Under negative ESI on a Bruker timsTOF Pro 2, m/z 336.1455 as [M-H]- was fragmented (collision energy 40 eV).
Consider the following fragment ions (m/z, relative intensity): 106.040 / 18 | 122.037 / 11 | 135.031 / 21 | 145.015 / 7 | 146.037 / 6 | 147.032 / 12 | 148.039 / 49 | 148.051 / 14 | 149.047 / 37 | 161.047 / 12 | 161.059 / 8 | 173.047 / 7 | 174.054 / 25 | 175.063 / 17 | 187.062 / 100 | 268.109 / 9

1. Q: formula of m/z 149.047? C6H5N4O-
2. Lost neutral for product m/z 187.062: C9H11NO
3. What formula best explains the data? C18H19N5O2
4. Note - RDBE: 12
5. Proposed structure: n1cnc(NC2CCN(Cc3ccc(C)cc3)C2=O)c2c(C)noc12
